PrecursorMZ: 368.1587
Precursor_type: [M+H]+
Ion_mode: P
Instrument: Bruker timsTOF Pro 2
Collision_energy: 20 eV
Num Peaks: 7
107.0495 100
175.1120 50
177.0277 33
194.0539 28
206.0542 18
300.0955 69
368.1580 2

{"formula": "C18H20F3N3O2", "groups": "amide; benzene ring; pyrazole; trifluoromethyl", "name": "N-{[2-(cyclopentyloxy)phenyl]methyl}-1-(2,2,2-trifluoroethyl)-1H-pyrazole-4-carboxamide", "smiles": "O=C(NCc1ccccc1OC1CCCC1)c1cnn(CC(F)(F)F)c1"}
